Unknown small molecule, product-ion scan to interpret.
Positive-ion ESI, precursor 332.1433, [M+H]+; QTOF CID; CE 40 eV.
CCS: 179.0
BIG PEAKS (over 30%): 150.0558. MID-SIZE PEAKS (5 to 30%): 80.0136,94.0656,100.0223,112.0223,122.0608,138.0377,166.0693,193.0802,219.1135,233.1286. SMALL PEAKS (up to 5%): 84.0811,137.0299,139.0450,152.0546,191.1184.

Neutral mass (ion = [M+H]+): 332.1433 - 1.0073 = 331.1360 Da.
Candidates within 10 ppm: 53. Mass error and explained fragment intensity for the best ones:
C14H22FN3O3S -1.7 ppm, 100%
C17H21N3O2S +1.7 ppm, 100%
C12H22ClN7S +4.3 ppm, 100%
C14H19F2N3O4 +5.0 ppm, 91%
C10H18FN9OS +6.4 ppm, 100%
Fragment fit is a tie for C17H21N3O2S and C12H22ClN7S. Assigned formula C17H21N3O2S (+1.7 ppm, RDBE 9).
Going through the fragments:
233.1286 C13H17N2O2+, loss of C4H5NS
219.1135 C12H15N2O2+, loss of C5H7NS
166.0693 C9H12NS+, loss of C8H10N2O2
150.0558 C8H8NO2+, loss of C9H14N2S
138.0377 C7H8NS+, loss of C10H14N2O2
122.0608 C7H8NO+, loss of C10H14N2OS
112.0223 C5H6NS+, loss of C12H16N2O2
100.0223 C4H6NS+, loss of C13H16N2O2
94.0656 C6H8N+, loss of C11H14N2O2S
Suggested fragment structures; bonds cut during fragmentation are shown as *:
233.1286 *C1CCCCN1C(=O)c1onc2c1CCCC2
219.1135 *CCCCN(*)C(=O)c1onc2c1CCCC2
166.0693 *CCCCC(*)c1nc(C)cs1
150.0558 *C(=O)c1onc2c1CCCC2
Solution: 3-[2-(4-methyl-1,3-thiazol-2-yl)piperidine-1-carbonyl]-4,5,6,7-tetrahydro-2,1-benzoxazole (C17H21N3O2S), SMILES Cc1csc(C2CCCCN2C(=O)c2onc3c2CCCC3)n1.
